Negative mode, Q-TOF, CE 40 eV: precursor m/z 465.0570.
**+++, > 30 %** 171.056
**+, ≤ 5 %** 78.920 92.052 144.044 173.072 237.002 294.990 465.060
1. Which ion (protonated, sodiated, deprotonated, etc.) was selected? [M-H]-
2. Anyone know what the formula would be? C22H19BrN4O3
3. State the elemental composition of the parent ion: C22H18BrN4O3-
4. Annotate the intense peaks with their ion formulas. 173.072 C10H9N2O-, 171.056 C10H7N2O-
5. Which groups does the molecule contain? amide; lactam; benzene ring; aryl bromide
6. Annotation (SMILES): O=C(NC1CCCN(c2ccc(Br)cc2)C1=O)c1ccc(=O)n(-c2ccccc2)n1
7. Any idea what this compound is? N-[1-(4-bromophenyl)-2-oxopiperidin-3-yl]-6-oxo-1-phenyl-1,6-dihydropyridazine-3-carboxamide
